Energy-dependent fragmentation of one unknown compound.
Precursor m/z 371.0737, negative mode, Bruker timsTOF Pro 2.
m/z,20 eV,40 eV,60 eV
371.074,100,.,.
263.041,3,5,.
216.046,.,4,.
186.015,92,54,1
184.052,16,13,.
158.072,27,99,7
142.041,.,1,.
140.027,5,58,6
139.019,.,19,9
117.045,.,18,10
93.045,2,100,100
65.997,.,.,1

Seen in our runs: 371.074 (C18H16ClN4OS-) tops the low-energy scan, 93.045 (C5H5N2-) tops the high-energy scan.
Adduct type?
[M-H]-
Formula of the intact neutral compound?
C18H17ClN4OS
Structure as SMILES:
CSCc1cc(NC(=O)c2cnn(-c3ccccn3)c2C)ccc1Cl
Identified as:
N-{4-chloro-3-[(methylsulfanyl)methyl]phenyl}-5-methyl-1-(pyridin-2-yl)-1H-pyrazole-4-carboxamide
